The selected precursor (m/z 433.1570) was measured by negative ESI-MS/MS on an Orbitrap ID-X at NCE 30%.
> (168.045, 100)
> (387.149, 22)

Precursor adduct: [M+HCOO]-
Assigned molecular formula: C24H21FN2O2
Structure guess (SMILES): O=C(COc1ccc(F)cc1)NCC(c1ccccc1)c1c[nH]c2ccccc12
